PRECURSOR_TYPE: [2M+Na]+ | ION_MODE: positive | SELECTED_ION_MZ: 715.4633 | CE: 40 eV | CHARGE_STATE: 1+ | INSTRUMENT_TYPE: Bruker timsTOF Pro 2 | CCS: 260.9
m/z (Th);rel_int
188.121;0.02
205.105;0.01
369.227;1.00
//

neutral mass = 346.2369
formula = C19H30N4O2
fragments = 369.227 C19H30N4NaO2+
